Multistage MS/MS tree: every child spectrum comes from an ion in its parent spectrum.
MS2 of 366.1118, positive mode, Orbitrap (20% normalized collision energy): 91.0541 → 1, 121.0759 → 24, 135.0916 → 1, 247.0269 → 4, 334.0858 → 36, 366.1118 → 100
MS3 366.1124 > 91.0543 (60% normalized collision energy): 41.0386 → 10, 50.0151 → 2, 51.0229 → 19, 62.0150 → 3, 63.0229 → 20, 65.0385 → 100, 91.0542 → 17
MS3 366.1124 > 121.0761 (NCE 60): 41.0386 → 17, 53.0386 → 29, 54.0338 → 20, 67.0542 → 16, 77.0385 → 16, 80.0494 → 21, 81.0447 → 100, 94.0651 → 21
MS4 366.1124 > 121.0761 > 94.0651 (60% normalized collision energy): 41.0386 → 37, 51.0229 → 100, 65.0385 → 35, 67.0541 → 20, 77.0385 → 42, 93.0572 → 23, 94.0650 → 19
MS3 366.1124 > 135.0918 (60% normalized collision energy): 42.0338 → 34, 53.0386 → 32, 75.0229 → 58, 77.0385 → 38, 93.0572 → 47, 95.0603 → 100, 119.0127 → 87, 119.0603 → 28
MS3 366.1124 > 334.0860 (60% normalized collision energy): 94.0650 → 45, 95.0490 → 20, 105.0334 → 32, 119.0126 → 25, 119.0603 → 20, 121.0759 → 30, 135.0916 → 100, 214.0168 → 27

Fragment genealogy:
C16H20N3O5S+ -(C9H13N3O5S)-> C7H7+
C16H20N3O5S+ -(C9H11NO5S)-> C7H9N2+ -(CHN)-> C6H8N+
C16H20N3O5S+ -(CH4O)-> C15H16N3O4S+
Adduct: [M+H]+
Formula: C16H19N3O5S
Smiles: C1c2ccnn2CCC1NS(=O)(=O)c1cc(C(=O)OC)ccc1OC
